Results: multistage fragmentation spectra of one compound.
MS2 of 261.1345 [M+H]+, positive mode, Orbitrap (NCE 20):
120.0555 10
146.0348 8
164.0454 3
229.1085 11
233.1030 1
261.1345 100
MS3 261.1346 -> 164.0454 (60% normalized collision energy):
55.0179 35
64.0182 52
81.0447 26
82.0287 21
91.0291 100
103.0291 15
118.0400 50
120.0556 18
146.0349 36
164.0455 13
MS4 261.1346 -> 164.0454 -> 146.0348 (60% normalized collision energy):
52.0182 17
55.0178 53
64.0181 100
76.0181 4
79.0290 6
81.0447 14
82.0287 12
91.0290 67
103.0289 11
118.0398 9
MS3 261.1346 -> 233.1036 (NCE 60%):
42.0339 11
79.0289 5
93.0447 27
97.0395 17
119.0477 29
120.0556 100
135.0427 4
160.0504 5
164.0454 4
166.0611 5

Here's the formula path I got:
C13H17N4O2+ -(C2H4)-> C11H13N4O2+
formula: C13H16N4O2
smiles: COC1(CNC(=O)c2cnc3cccnn23)CCC1
